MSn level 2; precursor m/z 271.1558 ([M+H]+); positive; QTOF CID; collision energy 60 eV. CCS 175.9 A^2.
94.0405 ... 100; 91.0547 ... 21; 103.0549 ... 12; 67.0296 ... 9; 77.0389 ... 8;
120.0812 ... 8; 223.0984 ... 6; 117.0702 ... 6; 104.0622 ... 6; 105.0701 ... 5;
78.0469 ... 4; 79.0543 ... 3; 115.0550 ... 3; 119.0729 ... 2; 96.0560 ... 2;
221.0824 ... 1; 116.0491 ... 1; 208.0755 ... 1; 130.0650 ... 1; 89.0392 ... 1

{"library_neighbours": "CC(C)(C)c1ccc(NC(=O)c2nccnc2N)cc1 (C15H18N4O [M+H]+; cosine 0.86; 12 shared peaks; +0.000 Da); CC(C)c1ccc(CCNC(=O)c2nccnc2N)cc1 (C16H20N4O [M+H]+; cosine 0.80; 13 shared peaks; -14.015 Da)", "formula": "C15H18N4O", "fragments": "223.0984 C13H11N4+; 120.0812 C8H10N+; 117.0702 C9H9+; 104.0622 C8H8+; 103.0549 C8H7+; 94.0405 C4H4N3+; 91.0547 C7H7+; 77.0389 C6H5+", "groups": "amide; benzene ring", "smiles": "CCC(C)c1ccc(NC(=O)c2nccnc2N)cc1"}
